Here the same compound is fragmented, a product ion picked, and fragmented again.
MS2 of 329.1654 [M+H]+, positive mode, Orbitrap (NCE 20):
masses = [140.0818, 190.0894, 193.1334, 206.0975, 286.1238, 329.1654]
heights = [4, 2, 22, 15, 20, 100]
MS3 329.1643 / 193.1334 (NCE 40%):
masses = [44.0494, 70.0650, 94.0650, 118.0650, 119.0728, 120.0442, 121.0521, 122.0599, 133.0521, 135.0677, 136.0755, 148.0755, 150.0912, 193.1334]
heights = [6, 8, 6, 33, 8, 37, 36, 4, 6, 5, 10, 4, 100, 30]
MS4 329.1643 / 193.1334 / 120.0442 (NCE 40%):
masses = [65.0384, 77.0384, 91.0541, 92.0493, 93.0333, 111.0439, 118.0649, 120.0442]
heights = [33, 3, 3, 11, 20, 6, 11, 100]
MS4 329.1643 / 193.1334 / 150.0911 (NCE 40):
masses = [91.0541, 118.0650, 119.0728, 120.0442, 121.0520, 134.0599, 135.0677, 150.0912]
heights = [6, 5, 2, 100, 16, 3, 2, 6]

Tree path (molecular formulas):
C19H22FN2O2+, minus C8H5FO gives C11H17N2O+, minus C4H11N gives C7H6NO+
C19H22FN2O2+, minus C8H5FO gives C11H17N2O+, minus C2H5N gives C9H12NO+
Which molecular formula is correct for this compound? C19H21FN2O2
Compound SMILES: COc1ccccc1N1CCN(C(=O)Cc2cccc(F)c2)CC1
